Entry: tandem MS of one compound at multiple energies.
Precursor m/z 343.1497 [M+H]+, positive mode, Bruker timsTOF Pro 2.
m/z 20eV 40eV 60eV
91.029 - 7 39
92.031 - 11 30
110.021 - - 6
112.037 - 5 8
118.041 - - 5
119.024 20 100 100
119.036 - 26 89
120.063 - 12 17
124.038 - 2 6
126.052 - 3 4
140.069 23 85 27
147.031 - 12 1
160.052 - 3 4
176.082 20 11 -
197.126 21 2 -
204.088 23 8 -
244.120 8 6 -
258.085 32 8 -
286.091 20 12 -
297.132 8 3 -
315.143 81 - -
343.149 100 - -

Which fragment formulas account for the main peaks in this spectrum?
286.091 C11H11F3N5O+; 204.088 C9H10N5O+; 197.126 C8H16F3N2+; 147.031 C6H3N4O+; 140.069 C5H9F3N+; 120.063 C5H8F2N+; 119.036 C5H3N4+; 92.031 C3H4F2N+
What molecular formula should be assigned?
C14H17F3N6O
Connectivity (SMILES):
CC1CN(C(=O)c2ccc3[nH]nnc3n2)CC(C)N1CC(F)(F)F
Proper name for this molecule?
(2R,6S)-2,6-dimethyl-4-{1H-[1,2,3]triazolo[4,5-b]pyridine-5-carbonyl}-1-(2,2,2-trifluoroethyl)piperazine
